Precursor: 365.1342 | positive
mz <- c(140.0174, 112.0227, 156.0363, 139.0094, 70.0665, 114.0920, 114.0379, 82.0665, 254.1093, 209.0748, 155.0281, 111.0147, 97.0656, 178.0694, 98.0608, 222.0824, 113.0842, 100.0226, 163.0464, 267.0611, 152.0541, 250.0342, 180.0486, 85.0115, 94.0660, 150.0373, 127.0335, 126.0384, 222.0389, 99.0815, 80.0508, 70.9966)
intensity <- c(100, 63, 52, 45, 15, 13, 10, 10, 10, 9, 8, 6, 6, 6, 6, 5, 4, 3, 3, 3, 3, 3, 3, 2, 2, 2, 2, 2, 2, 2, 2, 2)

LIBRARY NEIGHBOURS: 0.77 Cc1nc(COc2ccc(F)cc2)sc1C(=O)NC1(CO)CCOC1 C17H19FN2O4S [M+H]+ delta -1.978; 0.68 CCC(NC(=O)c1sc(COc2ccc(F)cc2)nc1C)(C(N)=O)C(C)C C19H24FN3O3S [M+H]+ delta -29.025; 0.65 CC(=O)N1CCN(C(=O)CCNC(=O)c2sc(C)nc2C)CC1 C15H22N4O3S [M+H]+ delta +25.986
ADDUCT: [M+H]+
CANDIDATE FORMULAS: C18H24N2O2S2 (-2.7 ppm), C18H21FN2O3S (+3.4 ppm), C14H21FN2O8 (-3.5 ppm), C12H26FO9P (-8.0 ppm); 112 CHNOPSFCl formulas within 10 ppm
FORMULA: C18H21FN2O3S
PRECURSOR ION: C18H22FN2O3S+
FRAGMENTS: 209.0748 C10H13N2OS+; 114.0920 C6H12NO+; 97.0656 C6H9O+; 82.0665 C5H8N+; 70.0665 C4H8N+
SMILES: c1(OCc2nc(C)c(C(=O)NC(COC)C3CC3)s2)ccc(F)cc1
INSTRUMENT: Bruker timsTOF Pro 2
COLLISION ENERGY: 40 eV
CCS: 195.1
